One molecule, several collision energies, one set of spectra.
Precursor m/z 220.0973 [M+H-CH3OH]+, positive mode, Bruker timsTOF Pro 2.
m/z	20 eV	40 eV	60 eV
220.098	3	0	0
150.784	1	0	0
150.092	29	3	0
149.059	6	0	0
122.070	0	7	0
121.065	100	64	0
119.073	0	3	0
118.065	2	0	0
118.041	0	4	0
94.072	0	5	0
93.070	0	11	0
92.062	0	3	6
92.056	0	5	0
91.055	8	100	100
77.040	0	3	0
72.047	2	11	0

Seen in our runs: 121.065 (C8H9O+) tops the low-energy scan, 91.055 (C7H7+) tops the high-energy scan.
Fragments: 150.092 C9H12NO+, 121.065 C8H9O+, 93.070 C7H9+, 91.055 C7H7+
Formula: C13H17NO4
Smiles: COC(=O)CCNC(=O)Cc1ccccc1OC
